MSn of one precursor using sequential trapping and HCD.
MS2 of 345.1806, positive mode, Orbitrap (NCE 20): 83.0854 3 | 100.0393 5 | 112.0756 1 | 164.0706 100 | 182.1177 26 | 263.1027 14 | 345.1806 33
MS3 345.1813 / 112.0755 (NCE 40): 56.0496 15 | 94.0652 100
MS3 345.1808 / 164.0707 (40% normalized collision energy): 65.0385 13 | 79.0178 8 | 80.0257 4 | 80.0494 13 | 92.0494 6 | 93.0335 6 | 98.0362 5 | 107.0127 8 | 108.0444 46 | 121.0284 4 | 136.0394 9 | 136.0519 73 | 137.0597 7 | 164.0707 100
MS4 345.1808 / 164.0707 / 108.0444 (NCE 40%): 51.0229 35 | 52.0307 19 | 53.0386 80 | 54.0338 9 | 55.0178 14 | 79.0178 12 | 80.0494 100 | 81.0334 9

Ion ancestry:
C19H25N2O4+, minus C13H15NO3 gives C6H10NO+
C19H25N2O4+, minus C10H15NO2 gives C9H10NO2+, minus C3H4O gives C6H6NO+
Question: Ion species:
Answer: [M+H]+
Question: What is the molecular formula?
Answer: C19H24N2O4
Question: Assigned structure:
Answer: CC(NC(=O)C1CC(=O)N(c2ccc3c(c2)OCCO3)C1)C1CCC1
